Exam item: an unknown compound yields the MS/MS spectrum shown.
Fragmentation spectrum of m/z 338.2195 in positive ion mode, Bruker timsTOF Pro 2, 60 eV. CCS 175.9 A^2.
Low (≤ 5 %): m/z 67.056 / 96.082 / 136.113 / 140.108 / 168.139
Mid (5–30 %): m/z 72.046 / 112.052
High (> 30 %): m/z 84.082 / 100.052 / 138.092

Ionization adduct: [M+H]+
Which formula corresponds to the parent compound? C16H27N5O3
What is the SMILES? COC1CCN(C2CCCC2NC(=O)CCn2ncn(C)c2=O)C1
